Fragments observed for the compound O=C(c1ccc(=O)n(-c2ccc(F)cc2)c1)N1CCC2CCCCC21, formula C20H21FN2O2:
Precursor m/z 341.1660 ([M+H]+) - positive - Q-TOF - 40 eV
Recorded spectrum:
+ ≤ 5 %: 122.041, 200.051 | ++ 5–30 %: 124.113, 164.051, 172.057, 176.052, 188.051, 190.031, 190.067, 233.072, 245.073 | +++ > 30 %: 216.046, 218.062, 341.167
